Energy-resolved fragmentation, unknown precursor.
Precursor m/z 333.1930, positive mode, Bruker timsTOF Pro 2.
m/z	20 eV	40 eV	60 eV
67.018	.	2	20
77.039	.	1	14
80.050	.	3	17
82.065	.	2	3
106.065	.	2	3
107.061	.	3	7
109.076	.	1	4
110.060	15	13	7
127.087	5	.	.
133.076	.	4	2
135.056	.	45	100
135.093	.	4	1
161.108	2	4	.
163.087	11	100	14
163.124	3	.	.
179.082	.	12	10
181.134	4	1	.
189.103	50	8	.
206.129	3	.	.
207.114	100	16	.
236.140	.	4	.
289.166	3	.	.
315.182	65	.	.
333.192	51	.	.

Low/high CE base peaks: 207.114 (C11H15N2O2+) / 135.056 (C7H7N2O+).
Ionization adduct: [M+H]+. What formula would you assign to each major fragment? 315.182 C17H23N4O2+; 207.114 C11H15N2O2+; 189.103 C11H13N2O+; 179.082 C9H11N2O2+; 163.087 C9H11N2O+; 135.056 C7H7N2O+; 110.060 C6H8NO+; 80.050 C5H6N+. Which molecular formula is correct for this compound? C17H24N4O3. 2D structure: CCc1cnc(CNC(=O)c2c3c(nn2CC)C(C)OC(C)C3)o1.
